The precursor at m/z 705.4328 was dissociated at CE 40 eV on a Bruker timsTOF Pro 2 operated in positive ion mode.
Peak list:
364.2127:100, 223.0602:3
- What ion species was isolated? [2M+Na]+
- What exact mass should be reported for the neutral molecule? 341.2216
- What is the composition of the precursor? C38H54N10NaO2+
- Can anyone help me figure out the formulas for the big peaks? 223.0602 C10H8N4NaO+
- Propose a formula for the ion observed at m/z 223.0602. C10H8N4NaO+
- State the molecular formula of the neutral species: C19H27N5O
- SMILES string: CC(C)C1CCCN(C(=O)Nc2ccnn2Cc2ccccn2)CC1
